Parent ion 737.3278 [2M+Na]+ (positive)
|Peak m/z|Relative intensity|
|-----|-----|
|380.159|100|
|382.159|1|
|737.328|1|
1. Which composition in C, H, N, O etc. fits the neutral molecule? C19H23N3O4
2. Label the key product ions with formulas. 380.159 C19H23N3NaO4+
3. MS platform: Bruker timsTOF Pro 2
4. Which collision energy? 20/40/60 eV combined
5. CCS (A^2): 266.6
